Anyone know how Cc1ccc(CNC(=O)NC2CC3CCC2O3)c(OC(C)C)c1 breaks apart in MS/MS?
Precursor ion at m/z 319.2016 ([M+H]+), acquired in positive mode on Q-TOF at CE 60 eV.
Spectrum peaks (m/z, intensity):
over 30%: 77.039 / 91.055 / 121.065 | 5 to 30%: 93.070 | up to 5%: 79.054 / 103.055 / 105.070
Collision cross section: 178.5
